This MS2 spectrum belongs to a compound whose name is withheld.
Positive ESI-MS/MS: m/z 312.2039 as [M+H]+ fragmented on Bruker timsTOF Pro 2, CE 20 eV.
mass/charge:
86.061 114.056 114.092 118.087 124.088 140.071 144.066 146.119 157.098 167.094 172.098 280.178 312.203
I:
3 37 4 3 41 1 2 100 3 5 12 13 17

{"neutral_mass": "311.1957", "precursor_ion": "C14H26N5O3+", "fragments": "280.178 C13H22N5O2+, 172.098 C8H14NO3+, 146.119 C7H16NO2+, 124.088 C6H10N3+, 114.056 C5H8NO2+", "neutral_losses": "CH4O (methanol) to 280.178", "formula": "C14H25N5O3", "rdbe": "5", "groups": "methoxy; urea; morpholine", "smiles": "CCn1nc(C)c(CNC(=O)N2CCOCC2CCOC)n1"}
